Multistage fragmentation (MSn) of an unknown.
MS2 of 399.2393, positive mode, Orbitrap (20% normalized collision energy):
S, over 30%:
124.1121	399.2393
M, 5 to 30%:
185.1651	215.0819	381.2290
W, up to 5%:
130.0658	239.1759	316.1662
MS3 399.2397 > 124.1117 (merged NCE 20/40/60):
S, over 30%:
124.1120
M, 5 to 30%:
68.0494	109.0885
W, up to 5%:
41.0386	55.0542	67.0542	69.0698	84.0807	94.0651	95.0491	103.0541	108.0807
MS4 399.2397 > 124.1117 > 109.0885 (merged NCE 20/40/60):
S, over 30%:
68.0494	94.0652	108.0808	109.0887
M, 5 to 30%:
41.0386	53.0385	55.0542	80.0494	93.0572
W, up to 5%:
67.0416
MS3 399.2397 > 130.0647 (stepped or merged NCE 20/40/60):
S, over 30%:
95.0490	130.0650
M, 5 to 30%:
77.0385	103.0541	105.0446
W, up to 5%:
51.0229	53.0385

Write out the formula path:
C22H31N4O3+ -(C14H17N3O3)-> C8H14N+ -(CH3)-> C7H11N+
ADDUCT: [M+H]+
FORMULA: C22H30N4O3
SMILES: N1(C(=O)CCNC(=O)c2cc3ccccc3[nH]2)CCC(N2CCC(C)(O)C2)CC1
